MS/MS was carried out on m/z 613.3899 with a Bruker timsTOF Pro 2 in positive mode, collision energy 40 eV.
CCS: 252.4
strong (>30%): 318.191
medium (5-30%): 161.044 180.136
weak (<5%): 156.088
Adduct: [2M+Na]+
Formula: C14H25N5O2
Fragments: 318.191 C14H25N5NaO2+; 180.136 C9H19NNaO+; 161.044 C5H6N4NaO+
Name: 1-(2-cyclohexyl-1-hydroxypropan-2-yl)-3-(1,5-dimethyl-1H-1,2,3-triazol-4-yl)urea
Smiles: Cc1c(NC(=O)NC(C)(CO)C2CCCCC2)nnn1C
